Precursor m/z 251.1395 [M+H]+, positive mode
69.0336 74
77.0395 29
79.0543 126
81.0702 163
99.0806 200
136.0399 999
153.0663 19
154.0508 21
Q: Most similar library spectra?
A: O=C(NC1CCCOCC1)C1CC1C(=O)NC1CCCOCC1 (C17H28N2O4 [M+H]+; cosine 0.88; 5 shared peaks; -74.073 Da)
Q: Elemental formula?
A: C13H18N2O3
Q: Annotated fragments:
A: 136.0399 C7H6NO2+; 99.0806 C6H11O+; 81.0702 C6H9+; 79.0543 C6H7+; 69.0336 C4H5O+
Q: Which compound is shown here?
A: 5-cyclopropyl-N-[1-(oxolan-2-yl)ethyl]-1,2-oxazole-3-carboxamide
Q: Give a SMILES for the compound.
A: CC(NC(=O)c1cc(C2CC2)on1)C1CCCO1
Q: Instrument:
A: Bruker timsTOF Pro 2
Q: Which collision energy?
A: 40 eV
Q: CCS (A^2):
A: 157.3
